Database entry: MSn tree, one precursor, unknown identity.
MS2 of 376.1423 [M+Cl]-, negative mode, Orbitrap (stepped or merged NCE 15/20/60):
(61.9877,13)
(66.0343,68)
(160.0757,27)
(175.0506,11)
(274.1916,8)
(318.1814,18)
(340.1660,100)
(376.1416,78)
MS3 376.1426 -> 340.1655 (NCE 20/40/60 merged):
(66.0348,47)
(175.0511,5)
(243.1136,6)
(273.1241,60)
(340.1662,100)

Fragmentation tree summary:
C19H23ClN3O3- -(ClH)-> C19H22N3O3-
Q: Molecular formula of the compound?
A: C19H23N3O3
Q: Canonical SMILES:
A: CNC(=O)c1cccc(NC(=O)CC2(n3cccc3)CCOCC2)c1
